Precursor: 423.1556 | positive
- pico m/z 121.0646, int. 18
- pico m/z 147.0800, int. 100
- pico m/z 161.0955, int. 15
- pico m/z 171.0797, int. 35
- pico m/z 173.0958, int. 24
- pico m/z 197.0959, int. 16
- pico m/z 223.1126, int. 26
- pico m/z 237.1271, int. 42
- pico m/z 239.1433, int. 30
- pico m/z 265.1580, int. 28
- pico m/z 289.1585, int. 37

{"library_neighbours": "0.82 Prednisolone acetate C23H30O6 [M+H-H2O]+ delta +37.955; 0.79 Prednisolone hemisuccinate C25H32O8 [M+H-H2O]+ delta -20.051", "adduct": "[M+H-H2O]+", "neutral_mass": "440.1600", "candidate_formulas": "C21H29O8P (-2.5 ppm), C21H30Cl2N4S (+4.7 ppm), C16H21FN8O6 (+4.7 ppm); 120 CHNOPSFCl formulas within 5 ppm", "formula": "C21H29O8P", "fragments": "289.1585 C21H21O+; 237.1271 C17H17O+; 147.0800 C10H11O+", "smiles": "CC12C=CC(=O)C=C1CCC1C2C(O)CC2(C)C1CCC2(O)C(=O)COP(=O)(O)O", "name": "Prednisolone phosphate", "instrument": "Orbitrap ID-X", "collision_energy": "30% (normalized)"}
